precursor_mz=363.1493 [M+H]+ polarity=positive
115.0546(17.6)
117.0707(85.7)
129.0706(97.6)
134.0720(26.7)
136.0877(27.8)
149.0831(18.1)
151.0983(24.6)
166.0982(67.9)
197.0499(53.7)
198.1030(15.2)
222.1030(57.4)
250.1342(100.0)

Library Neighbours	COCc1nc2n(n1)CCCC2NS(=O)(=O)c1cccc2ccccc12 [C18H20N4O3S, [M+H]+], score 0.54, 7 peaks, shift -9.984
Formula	C17H22N4O3S
Fragments	197.0499 C7H9N4OS+; 166.0982 C8H12N3O+; 117.0707 C9H9+
Rdbe	9
Smiles	COCc1nc2n(n1)CCCC2NS(=O)(=O)C1Cc2ccccc2C1
Instrument	Bruker timsTOF Pro 2
Collision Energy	40 eV
Ccs	180.4
